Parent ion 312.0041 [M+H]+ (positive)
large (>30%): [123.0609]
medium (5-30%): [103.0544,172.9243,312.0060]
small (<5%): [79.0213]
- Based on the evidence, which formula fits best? C13H11BrFNO2
- Calculated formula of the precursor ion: C13H12BrFNO2+
- Report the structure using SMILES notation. O=C(NCCc1ccc(F)cc1)c1ccc(Br)o1
- Instrument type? Orbitrap ID-X
- CE: 30% (normalized)
